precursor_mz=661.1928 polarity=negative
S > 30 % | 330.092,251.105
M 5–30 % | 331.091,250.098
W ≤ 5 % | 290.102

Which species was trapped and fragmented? [2M-H]-. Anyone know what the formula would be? C16H17N3O3S. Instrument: Bruker timsTOF Pro 2. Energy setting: stepped 20/40/60 eV. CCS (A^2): 261.5.
